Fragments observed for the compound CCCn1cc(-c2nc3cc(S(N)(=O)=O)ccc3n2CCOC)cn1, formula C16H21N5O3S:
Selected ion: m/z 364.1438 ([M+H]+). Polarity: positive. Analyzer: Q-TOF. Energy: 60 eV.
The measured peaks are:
TALL (30-100%): 184.075, 264.056 [C10H10N5O2S+], 226.122
MEDIUM (5-30%): 210.091, 157.065, 183.067, 156.063, 197.083
CCS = 191.6
